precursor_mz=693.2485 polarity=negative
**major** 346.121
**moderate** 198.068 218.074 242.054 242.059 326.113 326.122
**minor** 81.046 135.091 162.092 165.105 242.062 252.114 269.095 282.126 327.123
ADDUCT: [2M-H]-
FORMULA: C17H18FN3O4
PRECURSOR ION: C34H35F2N6O8-
SMILES: Cc1c(C(=O)Nc2cc(C(=O)O)ccc2F)cnn1C1CCOCC1
INSTRUMENT: Bruker timsTOF Pro 2
COLLISION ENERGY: 20/40/60 eV combined
CCS: 257.4
